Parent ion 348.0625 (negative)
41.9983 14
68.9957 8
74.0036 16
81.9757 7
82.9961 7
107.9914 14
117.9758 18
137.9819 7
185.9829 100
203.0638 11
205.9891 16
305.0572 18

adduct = [M-H]-
formula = C13H14F3N3O3S
fragments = 305.0572 C12H12F3N2O2S-, 205.9891 C7H3F3NOS-, 203.0638 C8H9F2N2O2-, 185.9829 C7H2F2NOS-, 107.9914 C5H2NS-, 82.9961 C4H3S-, 68.9957 CF3-, 41.9983 CNO-
diagnostic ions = 41.9983 = cyanate
name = N-[1-(2-methylpropyl)-2,5-dioxo-4-(trifluoromethyl)imidazolidin-4-yl]thiophene-2-carboxamide
smiles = CC(C)CN1C(=O)NC(NC(=O)c2cccs2)(C(F)(F)F)C1=O
instrument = Orbitrap ID-X, MSn scans merged into one pseudo-MS2
collision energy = NCE 20/30/40/60 merged
